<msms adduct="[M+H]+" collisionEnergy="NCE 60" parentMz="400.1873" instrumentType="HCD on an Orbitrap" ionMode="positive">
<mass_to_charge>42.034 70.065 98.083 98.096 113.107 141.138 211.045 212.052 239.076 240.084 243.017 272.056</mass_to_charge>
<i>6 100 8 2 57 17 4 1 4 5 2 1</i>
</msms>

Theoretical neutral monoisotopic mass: 399.1803. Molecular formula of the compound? C22H29N3S2. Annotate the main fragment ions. 141.138 C8H17N2+, 113.107 C6H13N2+, 98.083 C5H10N2+, 70.065 C4H8N+, 42.034 C2H4N+. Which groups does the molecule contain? tertiary amine, aniline nitrogen, thioether, benzene ring, piperazine. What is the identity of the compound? thiethylperazine. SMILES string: CCSc1ccc2c(c1)N(CCCN1CCN(C)CC1)c1ccccc1S2.
